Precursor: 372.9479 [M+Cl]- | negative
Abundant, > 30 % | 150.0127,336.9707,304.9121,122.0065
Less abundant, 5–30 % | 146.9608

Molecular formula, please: C13H8Cl2N4OS. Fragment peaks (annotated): 336.9707 C13H7Cl2N4OS-, 150.0127 C6H4N3S-. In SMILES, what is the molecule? O=C(Nc1ccc(Cl)c(Cl)c1)Nc1ccc2nnsc2c1. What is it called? BTdCPU. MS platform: Orbitrap ID-X. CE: NCE 15/20/60 merged.
